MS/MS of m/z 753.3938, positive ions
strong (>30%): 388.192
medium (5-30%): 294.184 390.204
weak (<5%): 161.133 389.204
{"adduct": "[2M+Na]+", "formula": "C20H31NO3S", "fragments": "388.192 C20H31NNaO3S+, 294.184 C18H25NNaO+", "name": "1-[4-(ethanesulfonyl)piperidin-1-yl]-2-[3-(2-methylpropyl)phenyl]propan-1-one", "smiles": "CCS(=O)(=O)C1CCN(C(=O)C(C)c2cccc(CC(C)C)c2)CC1", "instrument": "Bruker timsTOF Pro 2", "collision_energy": "60 eV", "ccs": "272.1"}
